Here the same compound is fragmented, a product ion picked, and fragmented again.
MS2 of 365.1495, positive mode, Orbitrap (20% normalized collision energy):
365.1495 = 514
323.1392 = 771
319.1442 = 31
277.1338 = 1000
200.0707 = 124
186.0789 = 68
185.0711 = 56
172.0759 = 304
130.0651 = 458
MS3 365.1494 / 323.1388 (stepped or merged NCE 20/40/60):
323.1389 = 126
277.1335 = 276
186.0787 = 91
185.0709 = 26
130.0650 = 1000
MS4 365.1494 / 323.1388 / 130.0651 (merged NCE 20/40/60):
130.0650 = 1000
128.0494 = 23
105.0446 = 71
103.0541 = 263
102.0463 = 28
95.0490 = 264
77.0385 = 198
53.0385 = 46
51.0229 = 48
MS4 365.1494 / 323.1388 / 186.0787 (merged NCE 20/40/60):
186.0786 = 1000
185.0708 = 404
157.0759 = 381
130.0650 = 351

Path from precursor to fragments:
C21H21N2O4+, minus C2H2O gives C19H19N2O3+, minus C10H11NO3 gives C9H8N+
C21H21N2O4+, minus C2H2O gives C19H19N2O3+, minus C8H9O2 gives C11H10N2O+
Q: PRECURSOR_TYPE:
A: [M+H]+
Q: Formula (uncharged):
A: C21H20N2O4
Q: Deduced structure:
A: CC(=O)c1cn(CC(=O)NC(Cc2ccccc2)C(=O)O)c2ccccc12
Q: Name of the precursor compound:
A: EiM08-11072
